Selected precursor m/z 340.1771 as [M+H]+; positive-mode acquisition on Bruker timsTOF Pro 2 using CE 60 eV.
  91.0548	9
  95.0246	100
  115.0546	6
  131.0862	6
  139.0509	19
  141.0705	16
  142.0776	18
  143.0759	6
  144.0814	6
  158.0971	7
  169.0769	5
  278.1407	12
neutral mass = 339.1695
formula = C18H21N5O2
smiles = Cc1cc(C)c(-c2cc(NC(=O)c3cnn(CCO)c3)[nH]n2)cc1C
